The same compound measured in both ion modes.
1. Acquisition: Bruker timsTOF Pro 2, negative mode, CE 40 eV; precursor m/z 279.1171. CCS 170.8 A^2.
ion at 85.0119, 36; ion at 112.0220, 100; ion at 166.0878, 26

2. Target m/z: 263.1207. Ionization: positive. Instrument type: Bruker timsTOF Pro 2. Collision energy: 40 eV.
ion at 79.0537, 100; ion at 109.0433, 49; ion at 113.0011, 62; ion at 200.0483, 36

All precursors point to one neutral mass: 280.1244 from 279.1171 as [M-H]-, 280.1240 from 263.1207 as [M+H-H2O]+.
Formula	C14H20N2O2S
Fragments	from the [M+H-H2O]+ precursor, 79.0537 C6H7+
Smiles	Cc1ccc(NC(=O)NC2C3CCC(C3)C2CO)s1
